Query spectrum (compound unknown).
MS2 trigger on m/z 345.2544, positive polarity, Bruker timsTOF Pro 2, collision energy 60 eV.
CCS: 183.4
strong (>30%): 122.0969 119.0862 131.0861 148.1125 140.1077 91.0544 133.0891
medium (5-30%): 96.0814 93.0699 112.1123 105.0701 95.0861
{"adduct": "[M+H]+", "formula": "C21H32N2O2", "smiles": "Cc1ccc(C)c(C2CN(C(=O)CCC3CCNCC3)C(C)CO2)c1"}
